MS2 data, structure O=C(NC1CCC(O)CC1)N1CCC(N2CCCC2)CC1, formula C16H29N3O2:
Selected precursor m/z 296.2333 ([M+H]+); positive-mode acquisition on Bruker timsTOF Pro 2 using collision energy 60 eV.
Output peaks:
# S (30-100%)
84.082,110.098,153.103
# M (5-30%)
72.082,79.055,81.071,96.082,97.090
# W (0-5%)
68.052,70.066,77.041,82.066,136.113
